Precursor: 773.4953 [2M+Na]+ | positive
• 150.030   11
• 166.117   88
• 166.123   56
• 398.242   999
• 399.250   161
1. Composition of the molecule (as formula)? C21H33N3O3
2. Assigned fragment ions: 398.242 C21H33N3NaO3+, 166.123 C10H16NO+
3. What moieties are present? alcohol, methoxy, aniline nitrogen, urea, benzene ring, piperidine
4. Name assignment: 1-[(2-hydroxycyclohexyl)methyl]-3-[1-(2-methoxyphenyl)piperidin-4-yl]-1-methylurea
5. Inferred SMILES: COc1ccccc1N1CCC(NC(=O)N(C)CC2CCCCC2O)CC1
6. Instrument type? Bruker timsTOF Pro 2
7. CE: 40 eV
8. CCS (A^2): 277.0
